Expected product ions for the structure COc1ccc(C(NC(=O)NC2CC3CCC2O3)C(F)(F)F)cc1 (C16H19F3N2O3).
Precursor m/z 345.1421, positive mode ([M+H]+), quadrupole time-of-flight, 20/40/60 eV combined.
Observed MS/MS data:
79.0545 4 C6H7+
97.0651 3 C6H9O+
98.0215 8 C2H3F3N+
109.0653 3 C7H9O+
114.0916 15 C6H12NO+
139.0561 41
189.0531 100 C9H8F3O+
237.0851 8 C9H12F3N2O2+
345.1429 19 C16H20F3N2O3+
Collision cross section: 175.7
